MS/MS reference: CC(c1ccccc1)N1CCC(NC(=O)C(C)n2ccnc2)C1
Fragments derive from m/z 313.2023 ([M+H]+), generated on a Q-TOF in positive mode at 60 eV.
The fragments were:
68.050  9 (C4H6N+)
69.045  7 (C3H5N2+)
70.065  6 (C4H8N+)
77.039  38 (C6H5+)
79.054  33 (C6H7+)
97.076  7 (C5H9N2+)
103.055  30 (C8H7+)
105.070  100 (C8H9+)
CCS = 178.5
